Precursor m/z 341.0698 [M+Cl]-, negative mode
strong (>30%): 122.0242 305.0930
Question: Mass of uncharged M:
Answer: 306.1004
Question: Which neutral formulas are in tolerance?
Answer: C18H14N2O3 (-0.1 ppm), C10H18N4O5S (+2.0 ppm), C13H15ClN6O (+2.7 ppm); 26 CHNOPSFCl formulas within 5 ppm
Question: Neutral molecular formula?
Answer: C18H14N2O3
Question: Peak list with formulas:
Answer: 305.0930 C18H13N2O3-; 122.0242 C6H4NO2-
Question: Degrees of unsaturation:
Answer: 13
Question: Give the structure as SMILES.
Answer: O=C(COC(=O)c1cccnc1)Nc1ccc2ccccc2c1
Question: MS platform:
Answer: Orbitrap ID-X
Question: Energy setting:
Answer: 20% (normalized)
